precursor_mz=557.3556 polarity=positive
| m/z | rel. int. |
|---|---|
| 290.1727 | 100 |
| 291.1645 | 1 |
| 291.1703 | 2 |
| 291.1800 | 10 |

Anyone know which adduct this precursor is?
[2M+Na]+
Proposed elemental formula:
C15H25NO3
Deduce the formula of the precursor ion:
C30H50N2NaO6+
Instrument:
Bruker timsTOF Pro 2
Which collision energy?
60 eV
Collision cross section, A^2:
234.1
